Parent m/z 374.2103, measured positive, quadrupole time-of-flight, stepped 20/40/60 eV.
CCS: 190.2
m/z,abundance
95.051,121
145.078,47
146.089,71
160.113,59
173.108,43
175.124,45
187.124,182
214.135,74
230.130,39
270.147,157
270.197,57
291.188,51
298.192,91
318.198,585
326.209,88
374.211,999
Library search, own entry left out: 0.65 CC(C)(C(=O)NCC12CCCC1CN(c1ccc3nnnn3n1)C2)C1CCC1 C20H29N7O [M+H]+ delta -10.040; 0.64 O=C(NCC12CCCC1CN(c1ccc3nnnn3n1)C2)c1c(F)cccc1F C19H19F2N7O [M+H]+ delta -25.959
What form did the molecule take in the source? [M+H]+
Candidate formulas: C18H24FN7O (+1.0 ppm), C10H28FN9O3S (+2.8 ppm), C18H29F2N3OS (+8.3 ppm), C10H25F2N9O4 (+8.8 ppm), C17H31ClF3NO2 (+9.3 ppm); 55 CHNOPSFCl formulas within 10 ppm
What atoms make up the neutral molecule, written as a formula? C18H24FN7O
MS2 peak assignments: 326.209 C17H24N7+; 95.051 C6H7O+
Structure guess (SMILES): O=C(NCC12CCCC1CN(c1ccc3nnnn3n1)C2)C1(F)CCCC1
